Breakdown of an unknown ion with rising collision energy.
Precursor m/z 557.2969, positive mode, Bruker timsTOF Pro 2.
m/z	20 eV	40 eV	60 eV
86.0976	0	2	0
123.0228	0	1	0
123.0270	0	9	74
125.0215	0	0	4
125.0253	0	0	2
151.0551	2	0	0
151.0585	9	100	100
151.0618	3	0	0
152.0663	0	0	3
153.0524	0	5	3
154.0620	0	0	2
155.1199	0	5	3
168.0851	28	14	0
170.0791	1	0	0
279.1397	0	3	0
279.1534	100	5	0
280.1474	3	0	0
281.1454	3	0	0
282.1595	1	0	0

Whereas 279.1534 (C15H23N2OS+) is the most intense fragment under gentle conditions, 151.0585 (C9H11S+) prevails under harsh ones.
ADDUCT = [2M+H]+
FRAGMENTS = 279.1534 C15H23N2OS+; 168.0851 C9H14NS+; 151.0585 C9H11S+; 123.0270 C7H7S+
FORMULA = C15H22N2OS
SMILES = Cc1ccc(SCCNC(=O)NC2CCCC2)cc1
